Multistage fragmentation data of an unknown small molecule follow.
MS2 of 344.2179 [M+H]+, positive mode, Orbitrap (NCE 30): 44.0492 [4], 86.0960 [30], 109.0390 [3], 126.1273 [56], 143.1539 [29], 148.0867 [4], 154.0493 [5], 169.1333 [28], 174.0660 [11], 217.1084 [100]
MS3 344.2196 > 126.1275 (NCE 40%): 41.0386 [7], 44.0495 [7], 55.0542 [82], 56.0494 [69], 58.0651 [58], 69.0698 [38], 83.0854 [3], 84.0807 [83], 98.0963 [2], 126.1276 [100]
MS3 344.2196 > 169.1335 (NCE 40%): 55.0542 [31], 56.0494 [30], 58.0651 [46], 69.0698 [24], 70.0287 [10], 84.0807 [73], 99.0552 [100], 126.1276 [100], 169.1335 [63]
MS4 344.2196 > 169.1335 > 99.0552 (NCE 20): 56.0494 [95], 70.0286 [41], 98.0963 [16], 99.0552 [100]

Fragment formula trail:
C17H26N7O+ -(C9H10N6O)-> C8H16N+
C17H26N7O+ -(C8H9N5)-> C9H17N2O+ -(C5H10)-> C4H7N2O+
What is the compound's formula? C17H25N7O. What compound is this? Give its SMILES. C1CN(CCNC(=O)Nc2cccc(-n3nnnc3C)c2)CCC1C.
